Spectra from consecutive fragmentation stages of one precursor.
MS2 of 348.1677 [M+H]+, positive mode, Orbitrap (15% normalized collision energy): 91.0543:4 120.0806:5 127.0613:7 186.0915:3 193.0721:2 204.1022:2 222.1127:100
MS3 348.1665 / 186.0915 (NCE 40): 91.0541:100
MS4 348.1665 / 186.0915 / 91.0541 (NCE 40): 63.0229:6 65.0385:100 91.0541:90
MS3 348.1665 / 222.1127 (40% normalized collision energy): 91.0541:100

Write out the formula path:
C16H22N5O4+, minus C4H10N4O3 gives C12H12NO+, minus C5H5NO gives C7H7+
C16H22N5O4+, minus C4H6N4O gives C12H16NO3+
{"formula": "C16H21N5O4", "smiles": "NC(=O)c1ncn(C2OC(CNCc3ccccc3)C(O)C2O)c1N"}
